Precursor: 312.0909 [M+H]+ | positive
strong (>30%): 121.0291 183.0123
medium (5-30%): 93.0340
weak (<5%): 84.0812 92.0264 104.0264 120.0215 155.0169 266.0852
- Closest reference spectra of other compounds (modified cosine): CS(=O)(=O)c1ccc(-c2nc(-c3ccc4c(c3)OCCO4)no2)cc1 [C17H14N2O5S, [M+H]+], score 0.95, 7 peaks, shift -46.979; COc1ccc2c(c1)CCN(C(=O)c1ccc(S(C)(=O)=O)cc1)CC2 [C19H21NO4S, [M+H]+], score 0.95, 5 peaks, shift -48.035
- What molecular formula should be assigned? C14H17NO5S
- The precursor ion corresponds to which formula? C14H18NO5S+
- Which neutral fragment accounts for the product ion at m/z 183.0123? C6H11NO2
- Detected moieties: carboxylic acid; amide; sulfone; benzene ring; pyrrolidine
- Candidate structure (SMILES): CC1(C(=O)O)CCN(C(=O)c2ccc(S(C)(=O)=O)cc2)C1
- Instrument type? Bruker timsTOF Pro 2
- CE: 40 eV
- CCS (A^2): 175.5
